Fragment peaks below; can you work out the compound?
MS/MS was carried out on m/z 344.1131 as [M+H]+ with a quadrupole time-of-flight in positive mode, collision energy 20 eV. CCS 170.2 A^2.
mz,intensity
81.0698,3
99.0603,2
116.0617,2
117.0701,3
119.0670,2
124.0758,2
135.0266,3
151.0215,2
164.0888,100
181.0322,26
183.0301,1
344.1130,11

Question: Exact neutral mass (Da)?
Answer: 343.1054
Question: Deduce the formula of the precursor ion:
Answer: C16H20F2NO3S+
Question: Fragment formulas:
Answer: 181.0322 C9H9O2S+; 164.0888 C7H12F2NO+
Question: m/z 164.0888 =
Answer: C7H12F2NO+
Question: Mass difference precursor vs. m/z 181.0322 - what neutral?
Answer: C7H11F2NO
Question: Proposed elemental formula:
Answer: C16H19F2NO3S
Question: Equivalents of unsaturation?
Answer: 7
Question: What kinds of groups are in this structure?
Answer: amide; sulfone; benzene ring
Question: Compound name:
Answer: 1-(difluoromethyl)-N-(1,1-dioxo-3,4-dihydro-2H-1lambda6-benzothiopyran-4-yl)cyclopentane-1-carboxamide
Question: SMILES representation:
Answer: C(=O)(NC1CCS(=O)(=O)c2ccccc21)C1(C(F)F)CCCC1
